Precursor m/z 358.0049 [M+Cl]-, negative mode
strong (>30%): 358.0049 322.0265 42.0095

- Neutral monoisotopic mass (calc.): 323.0341
- Formula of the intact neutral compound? C13H11Cl2N5O
- Structure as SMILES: Cn1nnnc1NCc1ccc(-c2ccc(Cl)cc2Cl)o1
- MS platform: Orbitrap ID-X, MSn scans merged into one pseudo-MS2
- Which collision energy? merged NCE 15/20/40/60
